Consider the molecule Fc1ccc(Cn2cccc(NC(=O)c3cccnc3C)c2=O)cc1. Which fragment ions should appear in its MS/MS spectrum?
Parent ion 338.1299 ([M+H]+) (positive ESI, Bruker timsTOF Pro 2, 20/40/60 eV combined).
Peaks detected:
M/Z: 92.0501; 109.0457; 120.0453; 212.0593; 219.0936; 338.1305
Relative intensity: 0.32; 0.22; 0.41; 0.03; 0.05; 1.00
ann: -; C7H6F+; -; -; C12H12FN2O+; C19H17FN3O2+
